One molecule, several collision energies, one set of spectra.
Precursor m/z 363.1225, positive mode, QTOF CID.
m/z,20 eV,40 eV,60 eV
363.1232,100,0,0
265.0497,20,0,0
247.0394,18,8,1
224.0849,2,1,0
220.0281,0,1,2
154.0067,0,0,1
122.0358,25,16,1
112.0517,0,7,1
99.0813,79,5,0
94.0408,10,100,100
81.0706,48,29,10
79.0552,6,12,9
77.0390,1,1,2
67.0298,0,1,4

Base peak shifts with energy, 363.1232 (C17H20ClN4O3+) first, then 94.0408 (C4H4N3+) at the top of the ramp.
Q: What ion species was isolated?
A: [M+H]+
Q: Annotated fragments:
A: 265.0497 C11H10ClN4O2+; 99.0813 C6H11O+; 94.0408 C4H4N3+; 81.0706 C6H9+; 79.0552 C6H7+
Q: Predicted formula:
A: C17H19ClN4O3
Q: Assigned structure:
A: Nc1nccnc1C(=O)Nc1cc(Cl)ccc1OCC1CCCCO1
